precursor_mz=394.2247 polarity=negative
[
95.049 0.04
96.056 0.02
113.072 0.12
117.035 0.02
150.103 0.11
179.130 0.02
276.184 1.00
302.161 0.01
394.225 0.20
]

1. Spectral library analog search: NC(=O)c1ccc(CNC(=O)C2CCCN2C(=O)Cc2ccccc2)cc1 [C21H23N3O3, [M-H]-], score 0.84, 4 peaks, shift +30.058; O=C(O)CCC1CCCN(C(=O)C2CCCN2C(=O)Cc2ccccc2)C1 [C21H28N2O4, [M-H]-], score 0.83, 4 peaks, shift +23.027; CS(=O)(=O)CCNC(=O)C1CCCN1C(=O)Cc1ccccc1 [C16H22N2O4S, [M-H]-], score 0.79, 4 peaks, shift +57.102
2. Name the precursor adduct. [M-H]-
3. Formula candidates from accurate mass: C22H29N5O2 (-0.4 ppm), C19H35F2NO3S (+3.6 ppm), C20H28F3N5 (+5.8 ppm), C17H27F2N9 (-9.5 ppm); 37 CHNOPSFCl formulas within 10 ppm
4. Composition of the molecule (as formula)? C22H29N5O2
5. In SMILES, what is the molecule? O=C(NCCc1nnc2n1CCCCC2)C1CCCN1C(=O)Cc1ccccc1
6. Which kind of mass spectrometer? Bruker timsTOF Pro 2
7. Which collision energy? stepped 20/40/60 eV
8. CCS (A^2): 197.2
